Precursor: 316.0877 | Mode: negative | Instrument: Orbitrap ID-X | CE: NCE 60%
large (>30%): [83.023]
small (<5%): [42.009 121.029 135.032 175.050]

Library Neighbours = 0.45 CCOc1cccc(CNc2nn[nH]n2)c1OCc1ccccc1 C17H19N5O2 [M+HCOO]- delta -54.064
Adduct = [M-H]-
Formula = C14H15N5O2S
Groups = methoxy; benzene ring; thiophene
Smiles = COc1cc(CNc2nn[nH]n2)ccc1OCc1cccs1
